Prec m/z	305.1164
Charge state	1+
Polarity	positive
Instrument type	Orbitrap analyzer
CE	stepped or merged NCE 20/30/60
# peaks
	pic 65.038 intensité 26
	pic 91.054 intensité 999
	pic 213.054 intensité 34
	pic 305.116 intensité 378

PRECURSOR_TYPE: [M+H]+. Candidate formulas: C15H17ClN4O (+0.1 ppm), C11H22ClFO6 (+0.8 ppm), C7H19Cl2FN8 (-0.8 ppm), C12H18ClFN4O2 (-3.6 ppm), C10H17ClF4N4 (+4.4 ppm); 24 CHNOPSFCl formulas within 5 ppm. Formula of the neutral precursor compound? C15H17ClN4O. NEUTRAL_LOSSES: C7H8 (toluene) to 213.054. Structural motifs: tertiary amine; benzene ring; piperazine; aryl chloride. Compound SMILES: O=c1[nH]ncc(N2CCN(Cc3ccccc3)CC2)c1Cl.
